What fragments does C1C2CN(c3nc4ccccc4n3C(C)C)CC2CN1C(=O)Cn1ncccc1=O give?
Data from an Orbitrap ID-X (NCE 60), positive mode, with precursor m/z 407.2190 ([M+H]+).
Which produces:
+++, > 30 %	97.0397 [C4H5N2O+]	109.0397 [C5H5N2O+]	137.0348 [C6H5N2O2+]	229.1450 [C13H17N4+]
++, 5–30 %	119.0605 [C7H7N2+]	127.0503	271.1920 [C16H23N4+]
+, ≤ 5 %	81.0448 [C4H5N2+]
